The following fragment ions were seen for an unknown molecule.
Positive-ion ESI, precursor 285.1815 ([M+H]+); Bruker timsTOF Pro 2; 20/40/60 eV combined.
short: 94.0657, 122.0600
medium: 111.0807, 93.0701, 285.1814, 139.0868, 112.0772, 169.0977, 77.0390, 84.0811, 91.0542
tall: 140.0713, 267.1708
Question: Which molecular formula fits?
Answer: C14H24N2O4
Question: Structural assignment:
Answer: CC(C)CC(CNC(=O)C1CCN(C)C(=O)C1)C(=O)O
